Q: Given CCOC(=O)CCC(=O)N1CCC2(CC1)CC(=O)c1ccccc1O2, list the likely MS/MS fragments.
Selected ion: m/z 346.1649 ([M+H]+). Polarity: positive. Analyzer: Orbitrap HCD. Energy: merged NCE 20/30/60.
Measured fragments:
strong (>30%): 300.1231 [C17H18NO4+]
medium (5-30%): 101.0232 [C4H5O3+] 121.0283 [C7H5O2+] 124.0756 [C7H10NO+] 129.0545 [C6H9O3+] 173.0598 [C11H9O2+] 180.1019 [C10H14NO2+] 216.0657 [C12H10NO3+] 272.1283 [C16H18NO3+] 346.1649 [C19H24NO5+]
weak (<5%): 55.0178 [C3H3O+] 56.0494 [C3H6N+] 73.0283 [C3H5O2+] 81.0697 [C6H9+] 152.1069 [C9H14NO+] 201.0910 [C13H13O2+] 218.1177 [C13H16NO2+] 244.0969 [C14H14NO3+]
